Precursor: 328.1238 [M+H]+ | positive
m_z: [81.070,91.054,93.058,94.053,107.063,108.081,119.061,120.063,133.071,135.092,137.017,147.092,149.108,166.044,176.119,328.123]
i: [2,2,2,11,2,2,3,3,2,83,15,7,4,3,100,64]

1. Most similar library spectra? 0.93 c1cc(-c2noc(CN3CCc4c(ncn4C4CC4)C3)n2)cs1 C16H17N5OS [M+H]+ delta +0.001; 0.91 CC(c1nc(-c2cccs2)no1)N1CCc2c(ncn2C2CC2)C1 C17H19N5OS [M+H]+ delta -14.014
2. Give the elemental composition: C16H17N5OS
3. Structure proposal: s1cccc1-c1noc(CN2CCc3c(ncn3C3CC3)C2)n1
4. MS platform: Bruker timsTOF Pro 2
5. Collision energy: stepped 20/40/60 eV
6. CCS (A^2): 166.6
